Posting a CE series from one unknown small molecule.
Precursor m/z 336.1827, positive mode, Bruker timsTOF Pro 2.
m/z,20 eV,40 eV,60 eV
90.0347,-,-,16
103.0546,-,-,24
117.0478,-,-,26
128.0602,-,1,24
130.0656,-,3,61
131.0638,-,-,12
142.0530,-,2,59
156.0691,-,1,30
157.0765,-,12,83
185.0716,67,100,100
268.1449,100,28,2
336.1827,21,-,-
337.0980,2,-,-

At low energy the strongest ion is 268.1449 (C16H18N3O+), but at high energy 185.0716 (C11H9N2O+) outgrows it.
Which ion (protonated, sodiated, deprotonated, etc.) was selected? [M+H]+
Annotate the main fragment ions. 268.1449 C16H18N3O+, 185.0716 C11H9N2O+, 157.0765 C10H9N2+, 156.0691 C10H8N2+, 142.0530 C9H6N2+, 130.0656 C9H8N+, 90.0347 C6H4N+
Best-fit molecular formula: C19H21N5O
Any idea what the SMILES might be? Cc1cnn(-c2ccc(C(=O)N3CCCC3Cn3cccn3)cc2)c1
